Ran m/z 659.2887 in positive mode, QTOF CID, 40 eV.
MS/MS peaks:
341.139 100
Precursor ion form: [2M+Na]+
Write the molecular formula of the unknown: C16H19FN4O2
